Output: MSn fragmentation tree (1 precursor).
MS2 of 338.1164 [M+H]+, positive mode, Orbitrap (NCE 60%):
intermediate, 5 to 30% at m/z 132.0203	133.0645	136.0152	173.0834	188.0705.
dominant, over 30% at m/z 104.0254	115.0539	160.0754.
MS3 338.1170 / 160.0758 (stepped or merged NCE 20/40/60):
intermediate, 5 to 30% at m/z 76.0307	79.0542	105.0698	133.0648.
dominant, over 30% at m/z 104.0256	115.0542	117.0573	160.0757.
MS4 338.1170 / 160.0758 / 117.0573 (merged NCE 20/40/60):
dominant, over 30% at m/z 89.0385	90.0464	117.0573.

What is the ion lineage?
C15H20N3O4S+, minus C5H10N2O3S gives C10H10NO+, minus C2H3O gives C8H7N+
{"formula": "C15H19N3O4S", "smiles": "c1cc(C(=O)N2CCC(S(N)(=O)=O)C2)ccc1C(=O)NC1CC1"}
